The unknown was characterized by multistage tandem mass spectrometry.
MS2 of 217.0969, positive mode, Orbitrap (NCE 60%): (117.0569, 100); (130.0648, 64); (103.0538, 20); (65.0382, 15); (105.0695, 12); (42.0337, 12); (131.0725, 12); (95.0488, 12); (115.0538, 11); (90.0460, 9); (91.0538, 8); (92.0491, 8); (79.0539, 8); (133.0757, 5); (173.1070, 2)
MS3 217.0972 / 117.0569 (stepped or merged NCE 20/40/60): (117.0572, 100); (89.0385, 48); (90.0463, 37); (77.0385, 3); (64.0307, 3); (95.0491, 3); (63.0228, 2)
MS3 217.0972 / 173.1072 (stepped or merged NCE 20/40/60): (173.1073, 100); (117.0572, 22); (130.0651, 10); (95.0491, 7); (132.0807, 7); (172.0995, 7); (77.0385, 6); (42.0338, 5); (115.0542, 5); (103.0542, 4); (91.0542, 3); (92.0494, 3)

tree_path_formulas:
C12H13N2O2+, minus CO2 gives C11H13N2+
Selected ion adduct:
[M+H]+
Formula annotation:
C12H12N2O2
What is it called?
4-(3,5-dimethyl-1H-pyrazol-1-yl)benzoic acid
Structure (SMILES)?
Cc1cc(C)n(-c2ccc(C(=O)O)cc2)n1
